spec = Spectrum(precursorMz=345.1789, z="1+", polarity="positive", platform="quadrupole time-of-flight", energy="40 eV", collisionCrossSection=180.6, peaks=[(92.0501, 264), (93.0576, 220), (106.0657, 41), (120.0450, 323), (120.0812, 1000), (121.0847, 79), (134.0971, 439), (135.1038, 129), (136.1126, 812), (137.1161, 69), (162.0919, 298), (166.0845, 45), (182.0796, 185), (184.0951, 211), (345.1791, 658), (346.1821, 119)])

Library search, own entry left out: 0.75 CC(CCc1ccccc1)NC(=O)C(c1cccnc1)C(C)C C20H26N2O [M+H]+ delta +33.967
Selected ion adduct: [M+H]+
What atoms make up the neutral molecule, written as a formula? C17H23F3N2O2
Peak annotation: 184.0951 C7H13F3NO+, 182.0796 C7H11F3NO+, 166.0845 C7H11F3N+, 162.0919 C10H12NO+, 136.1126 C9H14N+, 120.0812 C8H10N+, 106.0657 C7H8N+, 93.0576 C6H7N+
Anyone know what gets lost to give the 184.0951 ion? C10H11NO
Structural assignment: CC(C)C(C(=O)N1CCC(CO)(C(F)(F)F)CC1)c1cccnc1
